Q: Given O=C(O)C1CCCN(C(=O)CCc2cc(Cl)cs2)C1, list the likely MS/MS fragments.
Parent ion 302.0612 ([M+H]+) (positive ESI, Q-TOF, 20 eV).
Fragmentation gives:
peak_mz, Relative
284.051, 1000
302.063, 999
256.056, 688
130.087, 650
112.076, 567
84.081, 224
130.972, 120
CCS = 156.6
